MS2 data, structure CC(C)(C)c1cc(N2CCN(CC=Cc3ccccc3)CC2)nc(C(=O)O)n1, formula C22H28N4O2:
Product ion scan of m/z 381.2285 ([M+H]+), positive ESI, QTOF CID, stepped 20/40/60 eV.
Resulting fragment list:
337.240:100[C21H29N4+] 117.070:64[C9H9+] 178.134:23[C10H16N3+] 115.055:22[C9H7+] 381.229:18[C22H29N4O2+] 91.055:9[C7H7+] 165.126:8 150.105:6[C8H12N3+] 164.119:6[C9H14N3+] 220.168:5 219.161:4[C12H19N4+] 163.110:4 136.099:4[C8H12N2+] 205.145:4[C11H17N4+] 162.103:3[C9H12N3+] 137.106:2
